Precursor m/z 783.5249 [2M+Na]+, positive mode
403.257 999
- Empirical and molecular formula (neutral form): C21H36N2O4
- Instrument: Bruker timsTOF Pro 2
- CE: 20 eV
- CCS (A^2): 274.8
